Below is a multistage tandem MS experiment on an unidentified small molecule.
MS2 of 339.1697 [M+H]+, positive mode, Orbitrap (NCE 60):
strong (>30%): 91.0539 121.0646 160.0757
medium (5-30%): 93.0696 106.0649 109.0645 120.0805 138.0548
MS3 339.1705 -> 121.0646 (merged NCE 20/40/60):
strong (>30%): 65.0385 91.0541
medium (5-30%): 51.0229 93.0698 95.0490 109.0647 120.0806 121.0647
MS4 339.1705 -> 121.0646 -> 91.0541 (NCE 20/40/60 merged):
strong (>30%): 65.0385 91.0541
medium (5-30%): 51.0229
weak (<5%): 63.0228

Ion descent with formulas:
C20H23N2O3+ -(C12H14N2O2)-> C8H9O+ -(CH2O)-> C7H7+
1. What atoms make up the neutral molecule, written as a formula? C20H22N2O3
2. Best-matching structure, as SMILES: Cc1ccccc1OCC(=O)NCC1CC(=O)N(c2ccccc2)C1
